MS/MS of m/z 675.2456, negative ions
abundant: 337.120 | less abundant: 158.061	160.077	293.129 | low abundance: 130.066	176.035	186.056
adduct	[2M-H]-
neutral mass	338.1267
formula	C19H18N2O4
fragments	337.120 C19H17N2O4-; 293.129 C18H17N2O2-; 186.056 C11H8NO2-; 160.077 C10H10NO-; 158.061 C10H8NO-
smiles	CN1C(=O)CC(C(=O)NCc2cccc(C(=O)O)c2)c2ccccc21
instrument	Bruker timsTOF Pro 2
collision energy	stepped 20/40/60 eV
ccs	258.6
